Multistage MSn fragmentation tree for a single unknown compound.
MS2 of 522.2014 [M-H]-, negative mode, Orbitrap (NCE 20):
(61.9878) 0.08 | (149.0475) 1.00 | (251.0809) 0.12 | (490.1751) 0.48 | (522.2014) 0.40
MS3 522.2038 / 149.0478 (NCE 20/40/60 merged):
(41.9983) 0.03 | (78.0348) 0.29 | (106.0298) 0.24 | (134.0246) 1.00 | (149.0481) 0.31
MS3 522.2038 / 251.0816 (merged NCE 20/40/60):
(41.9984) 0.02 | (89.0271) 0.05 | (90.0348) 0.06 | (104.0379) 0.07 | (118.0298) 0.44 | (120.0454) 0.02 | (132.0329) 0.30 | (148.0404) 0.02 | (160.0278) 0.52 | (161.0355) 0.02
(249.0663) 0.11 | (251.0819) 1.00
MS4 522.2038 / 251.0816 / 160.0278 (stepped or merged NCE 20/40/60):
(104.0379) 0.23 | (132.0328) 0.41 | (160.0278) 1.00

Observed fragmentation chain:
C31H28N3O5-, minus C23H21N2O3 gives C8H7NO2-
C31H28N3O5-, minus C16H17NO3 gives C15H11N2O2-, minus C7H7 gives C8H4N2O2-
Question: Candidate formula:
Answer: C31H29N3O5
Question: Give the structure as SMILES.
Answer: c1(COc2ccc(NC(C)=O)cc2)cc(C2Nc3cccc(O)c3C(=O)N2Cc2ccccc2)ccc1OC
